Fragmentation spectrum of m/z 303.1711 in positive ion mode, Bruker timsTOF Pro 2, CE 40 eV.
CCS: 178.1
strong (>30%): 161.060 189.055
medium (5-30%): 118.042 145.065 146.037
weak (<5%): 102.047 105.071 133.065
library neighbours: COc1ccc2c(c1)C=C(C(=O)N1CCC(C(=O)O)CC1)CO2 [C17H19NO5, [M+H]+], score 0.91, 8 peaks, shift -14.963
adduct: [M+H]+
neutral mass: 302.1630
formula: C17H22N2O3
precursor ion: C17H23N2O3+
fragments: 189.055 C11H9O3+, 161.060 C10H9O2+, 146.037 C9H6O2+, 145.065 C10H9O+, 118.042 C8H6O+
smiles: CNC1CCCN(C(=O)C2=Cc3cc(OC)ccc3OC2)C1
